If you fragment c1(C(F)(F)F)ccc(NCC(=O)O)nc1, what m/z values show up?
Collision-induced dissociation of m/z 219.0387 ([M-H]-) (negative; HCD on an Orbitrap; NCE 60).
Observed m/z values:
(68.9952 100); (76.0187 4); (88.0188 7); (106.0093 9); (108.0250 6); (114.0218 4); (115.0297 5); (126.0155 8); (128.0312 4); (134.0280 11); (135.0358 5); (146.0216 6); (155.0419 2)
